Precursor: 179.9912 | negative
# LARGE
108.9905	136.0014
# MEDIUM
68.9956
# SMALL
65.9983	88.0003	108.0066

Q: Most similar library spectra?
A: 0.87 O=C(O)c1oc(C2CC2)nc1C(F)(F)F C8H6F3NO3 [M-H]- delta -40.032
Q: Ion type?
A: [M-H]-
Q: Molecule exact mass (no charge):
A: 180.9987
Q: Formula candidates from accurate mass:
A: C5H2F3NO3 (-1.1 ppm)
Q: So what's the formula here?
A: C5H2F3NO3
Q: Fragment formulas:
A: 136.0014 C4HF3NO-; 68.9956 CF3-; 65.9983 C3NO-
Q: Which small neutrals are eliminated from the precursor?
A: CO2 (carbon dioxide) to 136.0014
Q: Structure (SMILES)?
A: O=C(O)c1ocnc1C(F)(F)F
Q: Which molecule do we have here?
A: 4-(trifluoromethyl)-1,3-oxazole-5-carboxylic acid
Q: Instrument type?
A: Orbitrap ID-X, MSn scans merged into one pseudo-MS2
Q: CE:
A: NCE 15/20/40/60 merged
